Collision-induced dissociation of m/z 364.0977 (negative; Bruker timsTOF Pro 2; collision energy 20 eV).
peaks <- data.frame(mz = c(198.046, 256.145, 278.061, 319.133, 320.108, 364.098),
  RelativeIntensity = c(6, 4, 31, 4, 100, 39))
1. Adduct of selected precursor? [M-H]-
2. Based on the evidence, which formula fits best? C16H19N3O5S
3. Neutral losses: CO2 (carbon dioxide) to 320.108
4. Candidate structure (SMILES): COc1ccc(NS(=O)(=O)c2cn3c(n2)CCCC3C)cc1C(=O)O
